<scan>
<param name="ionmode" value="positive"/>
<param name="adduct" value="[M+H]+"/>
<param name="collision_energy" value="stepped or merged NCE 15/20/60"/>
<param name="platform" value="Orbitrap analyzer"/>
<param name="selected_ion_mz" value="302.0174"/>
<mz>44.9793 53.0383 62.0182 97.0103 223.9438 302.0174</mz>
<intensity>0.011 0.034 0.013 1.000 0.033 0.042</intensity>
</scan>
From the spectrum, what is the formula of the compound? C13H13Cl2NOS. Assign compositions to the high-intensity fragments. 97.0103 C5H5S+. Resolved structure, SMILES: COc1c(Cl)cc(Cl)cc1CNCc1cccs1. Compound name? N-(3,5-dichloro-2-methoxybenzyl)-N-(2-thienylmethyl)amine.
